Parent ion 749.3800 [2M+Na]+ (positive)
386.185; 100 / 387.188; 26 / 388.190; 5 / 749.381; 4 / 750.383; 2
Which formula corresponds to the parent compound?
C22H25N3O2
Annotated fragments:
386.185 C22H25N3NaO2+
Which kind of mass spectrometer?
Bruker timsTOF Pro 2
CE:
20 eV
Collision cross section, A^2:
271.1
